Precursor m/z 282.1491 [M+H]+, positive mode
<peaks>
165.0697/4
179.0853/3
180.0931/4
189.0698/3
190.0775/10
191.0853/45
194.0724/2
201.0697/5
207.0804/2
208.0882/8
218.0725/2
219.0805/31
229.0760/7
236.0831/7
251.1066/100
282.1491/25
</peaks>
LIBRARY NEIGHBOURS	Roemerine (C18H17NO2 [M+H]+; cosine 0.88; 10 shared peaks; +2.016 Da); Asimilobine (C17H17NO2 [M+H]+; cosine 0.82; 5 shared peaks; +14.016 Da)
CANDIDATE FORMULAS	C9H21FN5O2P (+0.5 ppm), C18H19NO2 (+0.9 ppm), C13H22F3NS (-2.4 ppm), C10H23N3O4S (+3.2 ppm); 10 CHNOPSFCl formulas within 5 ppm
FORMULA	C18H19NO2
FRAGMENTS	251.1066 C17H15O2+, 219.0805 C16H11O+, 208.0882 C15H12O+, 191.0853 C15H11+, 190.0775 C15H10+
SMILES	O(C)c1cc2c3c(c1O)-c1ccccc1CC3N(C)CC2
NAME	(-)-Lirinidine
REPORTED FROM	Liriodendron tulipifera, Annona purpurea, Nelumbo nucifera, among others
INSTRUMENT	Orbitrap ID-X
COLLISION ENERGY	stepped or merged NCE 20/30/60
